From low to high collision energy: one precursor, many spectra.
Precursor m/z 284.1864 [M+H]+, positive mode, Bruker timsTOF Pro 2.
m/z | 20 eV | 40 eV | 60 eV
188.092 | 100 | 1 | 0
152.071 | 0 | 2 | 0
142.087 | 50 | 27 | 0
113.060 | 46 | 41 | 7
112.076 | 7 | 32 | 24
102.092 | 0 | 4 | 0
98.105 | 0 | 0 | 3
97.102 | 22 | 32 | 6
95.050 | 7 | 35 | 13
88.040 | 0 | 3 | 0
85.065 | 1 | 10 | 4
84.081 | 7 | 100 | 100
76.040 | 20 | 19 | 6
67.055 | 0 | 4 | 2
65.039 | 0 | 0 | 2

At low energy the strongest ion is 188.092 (C8H14NO4+), but at high energy 84.081 (C5H10N+) outgrows it.
Formula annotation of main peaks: 188.092 C8H14NO4+, 142.087 C7H12NO2+, 113.060 C6H9O2+, 112.076 C6H10NO+, 97.102 C7H13+, 95.050 C6H7O+, 84.081 C5H10N+, 76.040 C2H6NO2+. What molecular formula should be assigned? C15H25NO4. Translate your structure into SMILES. CC1CCC(OCC(=O)NC(C)(C(=O)O)C2CC2)CC1.
